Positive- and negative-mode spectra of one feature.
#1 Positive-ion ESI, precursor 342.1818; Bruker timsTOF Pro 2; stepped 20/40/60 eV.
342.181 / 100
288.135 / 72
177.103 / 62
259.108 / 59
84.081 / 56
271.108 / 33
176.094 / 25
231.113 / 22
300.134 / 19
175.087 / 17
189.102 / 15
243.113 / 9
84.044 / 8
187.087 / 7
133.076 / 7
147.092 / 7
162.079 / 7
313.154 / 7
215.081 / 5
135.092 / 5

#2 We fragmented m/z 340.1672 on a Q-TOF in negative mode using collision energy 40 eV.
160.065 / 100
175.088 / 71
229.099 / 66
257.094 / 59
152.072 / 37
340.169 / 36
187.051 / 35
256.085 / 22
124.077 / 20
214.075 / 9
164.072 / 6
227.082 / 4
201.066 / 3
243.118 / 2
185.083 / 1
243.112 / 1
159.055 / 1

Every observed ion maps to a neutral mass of 341.1745 from 342.1818 as [M+H]+; 341.1745 from 340.1672 as [M-H]-.
Formula	C19H23N3O3
Fragments	from the [M-H]- precursor, 257.094 C14H13N2O3-; 229.099 C13H13N2O2-; 175.088 C10H11N2O-; 160.065 C9H8N2O-; 152.072 C8H10NO2-
Smiles	CN1C(=O)CCc2cc(NC(=O)C3CC(=O)N(CC4CC4)C3)ccc21
Name	1-(cyclopropylmethyl)-N-(1-methyl-2-oxo-1,2,3,4-tetrahydroquinolin-6-yl)-5-oxopyrrolidine-3-carboxamide
